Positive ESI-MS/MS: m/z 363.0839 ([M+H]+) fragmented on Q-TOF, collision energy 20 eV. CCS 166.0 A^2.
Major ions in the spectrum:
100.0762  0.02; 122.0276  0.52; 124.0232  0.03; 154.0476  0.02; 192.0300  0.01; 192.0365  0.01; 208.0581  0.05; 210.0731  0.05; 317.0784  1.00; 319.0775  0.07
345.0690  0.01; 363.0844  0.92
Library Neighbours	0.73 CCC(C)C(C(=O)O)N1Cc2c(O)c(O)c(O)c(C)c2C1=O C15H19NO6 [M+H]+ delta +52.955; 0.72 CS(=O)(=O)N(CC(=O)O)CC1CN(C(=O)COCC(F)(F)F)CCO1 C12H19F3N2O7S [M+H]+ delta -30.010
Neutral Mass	362.0759
Formula	C11H17F3N2O6S
Precursor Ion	C11H18F3N2O6S+
Fragments	317.0784 C10H16F3N2O4S+, 210.0731 C8H11F3NO2+, 208.0581 C8H9F3NO2+, 122.0276 C3H8NO2S+
Diagnostic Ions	100.0762 = methylene-morpholinium
Smiles	CS(=O)(=O)N(CC(=O)O)CC1CN(C(=O)CC(F)(F)F)CCO1
